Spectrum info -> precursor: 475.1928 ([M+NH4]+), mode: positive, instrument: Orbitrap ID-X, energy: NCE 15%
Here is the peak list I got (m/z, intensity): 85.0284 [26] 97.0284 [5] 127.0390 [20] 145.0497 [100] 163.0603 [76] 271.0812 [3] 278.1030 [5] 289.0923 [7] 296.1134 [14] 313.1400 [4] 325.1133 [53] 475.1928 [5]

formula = C20H27NO11
precursor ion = C20H31N2O11+
np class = Amino acids and Peptides > Amino acid glycosides > Cyanogenic glycosides
smiles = N#CC(OC1OC(COC2OC(CO)C(O)C(O)C2O)C(O)C(O)C1O)c1ccccc1
main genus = Prunus
